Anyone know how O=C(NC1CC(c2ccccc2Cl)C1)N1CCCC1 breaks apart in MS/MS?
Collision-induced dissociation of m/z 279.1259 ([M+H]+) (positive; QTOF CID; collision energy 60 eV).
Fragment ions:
mz,intensity
89.039,15
90.047,3
99.001,6
101.039,3
102.047,3
115.055,70
125.016,65
127.055,15
128.063,73
129.071,100
